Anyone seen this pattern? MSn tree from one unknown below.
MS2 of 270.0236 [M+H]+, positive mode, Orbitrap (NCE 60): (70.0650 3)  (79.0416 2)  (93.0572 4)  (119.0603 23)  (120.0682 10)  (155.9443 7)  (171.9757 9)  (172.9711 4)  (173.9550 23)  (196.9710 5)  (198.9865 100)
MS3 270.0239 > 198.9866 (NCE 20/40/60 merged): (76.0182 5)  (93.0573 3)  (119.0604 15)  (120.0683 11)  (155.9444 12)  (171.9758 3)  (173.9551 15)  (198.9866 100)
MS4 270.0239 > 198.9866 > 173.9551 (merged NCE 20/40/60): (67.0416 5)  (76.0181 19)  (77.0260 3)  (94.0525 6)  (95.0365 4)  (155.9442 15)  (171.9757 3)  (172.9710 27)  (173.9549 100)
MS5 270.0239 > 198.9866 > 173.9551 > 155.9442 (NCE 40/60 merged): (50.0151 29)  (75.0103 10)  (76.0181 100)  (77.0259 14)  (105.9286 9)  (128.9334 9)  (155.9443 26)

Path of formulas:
C10H13BrN3O+ -(C3H5NO)-> C7H8BrN2+
1. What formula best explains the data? C10H12BrN3O
2. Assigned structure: CC1C(=O)NCCN1c1ccc(Br)cn1
